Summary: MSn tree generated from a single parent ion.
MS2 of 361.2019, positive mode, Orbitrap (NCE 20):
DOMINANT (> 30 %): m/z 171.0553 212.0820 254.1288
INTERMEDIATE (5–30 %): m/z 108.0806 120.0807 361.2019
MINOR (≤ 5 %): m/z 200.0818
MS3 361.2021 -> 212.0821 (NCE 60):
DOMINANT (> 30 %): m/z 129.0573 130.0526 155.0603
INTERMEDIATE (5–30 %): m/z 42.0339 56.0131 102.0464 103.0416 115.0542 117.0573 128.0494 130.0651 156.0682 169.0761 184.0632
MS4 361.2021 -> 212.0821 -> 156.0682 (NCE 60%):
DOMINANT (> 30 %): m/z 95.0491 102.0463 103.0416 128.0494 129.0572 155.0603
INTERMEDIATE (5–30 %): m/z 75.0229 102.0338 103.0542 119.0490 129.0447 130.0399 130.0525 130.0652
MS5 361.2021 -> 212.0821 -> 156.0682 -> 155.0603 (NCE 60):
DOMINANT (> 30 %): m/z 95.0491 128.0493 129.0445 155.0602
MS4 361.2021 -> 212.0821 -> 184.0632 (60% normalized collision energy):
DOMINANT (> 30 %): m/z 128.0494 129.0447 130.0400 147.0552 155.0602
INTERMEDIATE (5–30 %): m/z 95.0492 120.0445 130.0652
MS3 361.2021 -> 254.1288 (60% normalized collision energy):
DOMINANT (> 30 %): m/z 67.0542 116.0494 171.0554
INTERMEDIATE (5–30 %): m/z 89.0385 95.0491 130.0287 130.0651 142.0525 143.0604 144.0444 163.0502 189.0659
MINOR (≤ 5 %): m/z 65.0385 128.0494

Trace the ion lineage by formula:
C22H25N4O+ -(C10H15N)-> C12H10N3O+ -(CH2N)-> C11H8N2O+
C22H25N4O+ -(C7H9N)-> C15H16N3O+
1. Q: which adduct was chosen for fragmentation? [M+H]+
2. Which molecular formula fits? C22H24N4O
3. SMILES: CN(c1ccccc1)C1CCN(C(=O)c2ccnn2-c2ccccc2)CC1
